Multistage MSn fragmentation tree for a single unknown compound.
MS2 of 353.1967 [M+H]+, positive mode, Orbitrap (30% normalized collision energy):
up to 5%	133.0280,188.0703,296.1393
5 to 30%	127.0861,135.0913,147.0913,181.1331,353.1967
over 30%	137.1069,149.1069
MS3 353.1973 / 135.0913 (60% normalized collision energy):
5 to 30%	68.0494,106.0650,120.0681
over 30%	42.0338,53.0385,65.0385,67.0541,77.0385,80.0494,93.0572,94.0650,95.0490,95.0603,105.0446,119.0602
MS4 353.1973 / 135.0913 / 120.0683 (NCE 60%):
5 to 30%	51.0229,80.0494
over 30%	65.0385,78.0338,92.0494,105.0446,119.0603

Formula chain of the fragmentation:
C20H25N4O2+, minus C12H14N2O2 gives C8H11N2+, minus CH3 gives C7H8N2+
1. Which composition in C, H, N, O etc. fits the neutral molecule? C20H24N4O2
2. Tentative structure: Cn1nc2c(c1CNC(=O)c1cccc(C(=O)NC3CC3)c1)CCCC2
